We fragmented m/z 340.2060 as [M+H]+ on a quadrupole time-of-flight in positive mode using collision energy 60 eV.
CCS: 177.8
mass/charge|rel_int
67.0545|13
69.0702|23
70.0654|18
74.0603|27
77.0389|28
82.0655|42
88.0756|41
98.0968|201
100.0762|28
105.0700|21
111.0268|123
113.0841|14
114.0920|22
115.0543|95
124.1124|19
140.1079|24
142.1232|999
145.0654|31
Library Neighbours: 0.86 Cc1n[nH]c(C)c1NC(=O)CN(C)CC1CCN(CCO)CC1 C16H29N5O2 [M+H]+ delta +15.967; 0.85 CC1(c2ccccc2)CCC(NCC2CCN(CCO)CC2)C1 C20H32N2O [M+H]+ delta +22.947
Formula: C17H29N3O2S
Precursor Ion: C17H30N3O2S+
Groups: amide, alcohol, tertiary amine, piperidine, thiophene
Smiles: CC(NC(=O)CN(C)CC1CCN(CCO)CC1)c1cccs1
